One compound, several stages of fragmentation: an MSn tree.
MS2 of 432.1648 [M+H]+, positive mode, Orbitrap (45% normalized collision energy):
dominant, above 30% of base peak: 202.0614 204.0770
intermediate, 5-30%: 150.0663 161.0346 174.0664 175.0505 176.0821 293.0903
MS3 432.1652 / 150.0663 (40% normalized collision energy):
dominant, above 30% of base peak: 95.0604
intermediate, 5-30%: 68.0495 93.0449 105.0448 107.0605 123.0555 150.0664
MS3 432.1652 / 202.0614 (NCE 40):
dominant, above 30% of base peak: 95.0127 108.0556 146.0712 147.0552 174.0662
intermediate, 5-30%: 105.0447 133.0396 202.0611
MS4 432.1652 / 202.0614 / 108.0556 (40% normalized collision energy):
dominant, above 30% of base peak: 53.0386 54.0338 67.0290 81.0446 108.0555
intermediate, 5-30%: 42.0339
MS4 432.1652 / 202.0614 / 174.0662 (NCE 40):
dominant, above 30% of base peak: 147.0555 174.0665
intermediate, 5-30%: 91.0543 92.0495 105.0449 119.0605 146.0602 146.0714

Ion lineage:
C21H21F3N5O2+, minus C11H13F3N2 gives C10H8N3O2+, minus CO gives C9H8N3O+
formula	C21H20F3N5O2
smiles	Cn1cc(-n2cc(C(=O)N3CCN(c4cccc(C(F)(F)F)c4)CC3)ccc2=O)cn1
